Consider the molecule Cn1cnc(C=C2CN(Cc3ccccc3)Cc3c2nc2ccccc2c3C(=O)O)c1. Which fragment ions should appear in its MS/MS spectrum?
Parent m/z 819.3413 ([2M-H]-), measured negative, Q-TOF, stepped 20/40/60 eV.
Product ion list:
91.0571 : 0.037 (C7H7-), 130.0609 : 0.025, 263.1428 : 0.020, 274.1235 : 0.024, 409.1669 : 1.000 (C25H21N4O2-)
